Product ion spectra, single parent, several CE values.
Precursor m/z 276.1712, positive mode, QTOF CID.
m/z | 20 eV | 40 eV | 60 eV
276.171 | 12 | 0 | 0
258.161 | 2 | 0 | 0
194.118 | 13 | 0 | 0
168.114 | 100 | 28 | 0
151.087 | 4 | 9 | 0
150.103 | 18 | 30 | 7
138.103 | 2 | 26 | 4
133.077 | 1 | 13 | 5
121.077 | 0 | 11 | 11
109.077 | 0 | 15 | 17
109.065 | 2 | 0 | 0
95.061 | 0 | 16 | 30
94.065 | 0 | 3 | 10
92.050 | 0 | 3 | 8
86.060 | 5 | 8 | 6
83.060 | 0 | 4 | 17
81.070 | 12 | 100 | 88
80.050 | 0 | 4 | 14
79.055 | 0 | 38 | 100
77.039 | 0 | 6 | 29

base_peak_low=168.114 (C8H14N3O+); base_peak_high=79.055 (C6H7+)
Precursor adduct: [M+H]+. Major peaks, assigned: 194.118 C11H16NO2+; 168.114 C8H14N3O+; 150.103 C8H12N3+; 138.103 C7H12N3+; 133.077 C8H9N2+; 121.077 C7H9N2+; 109.077 C6H9N2+; 95.061 C5H7N2+. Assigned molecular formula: C15H21N3O2. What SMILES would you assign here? Cn1cc(C2OCCC2NC(=O)C2CC=CCC2)cn1.
